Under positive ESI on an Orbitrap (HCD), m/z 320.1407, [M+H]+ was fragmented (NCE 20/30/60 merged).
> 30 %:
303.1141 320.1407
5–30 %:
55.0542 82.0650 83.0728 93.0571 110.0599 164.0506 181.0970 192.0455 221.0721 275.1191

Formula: C16H18FN3O3
Smiles: NC(=O)C1CCN(C2CC(=O)N(c3cccc(F)c3)C2=O)CC1
